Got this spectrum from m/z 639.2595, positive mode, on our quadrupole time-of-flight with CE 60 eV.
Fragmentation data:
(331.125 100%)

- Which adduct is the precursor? [2M+Na]+
- Composition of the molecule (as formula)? C13H19F3N2O3
- DBE: 4
